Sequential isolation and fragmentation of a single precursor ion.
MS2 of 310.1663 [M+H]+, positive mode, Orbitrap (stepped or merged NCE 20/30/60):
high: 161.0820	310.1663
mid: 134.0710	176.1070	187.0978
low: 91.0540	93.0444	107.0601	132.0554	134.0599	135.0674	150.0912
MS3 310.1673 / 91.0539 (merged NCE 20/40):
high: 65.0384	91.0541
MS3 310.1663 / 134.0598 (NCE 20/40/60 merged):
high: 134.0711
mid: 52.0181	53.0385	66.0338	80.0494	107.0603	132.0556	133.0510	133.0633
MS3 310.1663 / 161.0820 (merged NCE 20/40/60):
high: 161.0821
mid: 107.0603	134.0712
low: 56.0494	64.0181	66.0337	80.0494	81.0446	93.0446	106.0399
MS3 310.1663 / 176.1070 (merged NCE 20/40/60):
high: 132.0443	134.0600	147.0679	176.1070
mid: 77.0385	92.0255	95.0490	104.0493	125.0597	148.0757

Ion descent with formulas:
C17H20N5O+, minus C10H13N5O gives C7H7+
C17H20N5O+, minus C9H12N4 gives C8H8NO+
C17H20N5O+, minus C9H11NO gives C8H9N4+
C17H20N5O+, minus C6H6N4 gives C11H14NO+
1. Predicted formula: C17H19N5O
2. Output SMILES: COc1cccc(N2CCN(c3nccn4nccc34)CC2)c1
